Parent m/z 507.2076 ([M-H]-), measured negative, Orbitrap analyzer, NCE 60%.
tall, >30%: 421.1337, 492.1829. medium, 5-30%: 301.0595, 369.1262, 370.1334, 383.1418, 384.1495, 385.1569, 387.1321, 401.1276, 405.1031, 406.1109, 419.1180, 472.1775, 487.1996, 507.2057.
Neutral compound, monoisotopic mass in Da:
508.2165
Formulas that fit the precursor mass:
C28H25FN8O (+2.6 ppm), C24H31ClF2N6O2 (-3.2 ppm), C23H32N4O9 (-4.0 ppm), C33H27F3N2 (+4.4 ppm); 162 CHNOPSFCl formulas within 5 ppm
Top-ranked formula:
C24H31ClF2N6O2
What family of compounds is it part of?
Benzimidazoles
Resolved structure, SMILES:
CC1CN(c2ncc(Cl)c(Nc3ccc4c(c3)n(CCC(C)(C)O)c(=O)n4C)n2)CC(C)C1(F)F
